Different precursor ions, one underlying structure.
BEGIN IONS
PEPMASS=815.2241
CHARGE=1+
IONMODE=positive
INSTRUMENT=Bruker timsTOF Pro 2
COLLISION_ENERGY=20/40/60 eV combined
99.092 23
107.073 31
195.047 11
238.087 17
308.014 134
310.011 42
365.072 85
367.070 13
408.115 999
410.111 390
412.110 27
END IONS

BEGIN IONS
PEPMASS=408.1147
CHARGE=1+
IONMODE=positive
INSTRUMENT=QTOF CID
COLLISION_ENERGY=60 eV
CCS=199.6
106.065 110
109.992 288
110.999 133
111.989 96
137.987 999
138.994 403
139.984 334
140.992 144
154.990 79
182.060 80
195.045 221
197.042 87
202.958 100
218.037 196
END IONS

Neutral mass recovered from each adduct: 407.1084 from 815.2241 as [2M+H]+, 407.1074 from 408.1147 as [M+H]+.
Question: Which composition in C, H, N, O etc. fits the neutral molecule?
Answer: C19H22ClN3O3S
Question: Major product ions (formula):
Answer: from the [2M+H]+ precursor, 408.115 C19H23ClN3O3S+; 365.072 C17H18ClN2O3S+; 107.073 C7H9N+
Question: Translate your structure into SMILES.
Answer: C1CN(C)CCN1C(=O)c1cc(S(=O)(=O)N(C)c2ccccc2)ccc1Cl
